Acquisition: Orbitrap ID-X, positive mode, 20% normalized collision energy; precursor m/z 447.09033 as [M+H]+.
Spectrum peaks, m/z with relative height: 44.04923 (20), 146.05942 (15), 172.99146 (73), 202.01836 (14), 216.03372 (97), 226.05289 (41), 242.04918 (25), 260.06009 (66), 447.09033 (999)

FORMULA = C19H24Cl2N2O4S
SMILES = CN(CCc1ccc(Cl)c(Cl)c1)CC(O)COc1ccc(NS(C)(=O)=O)cc1
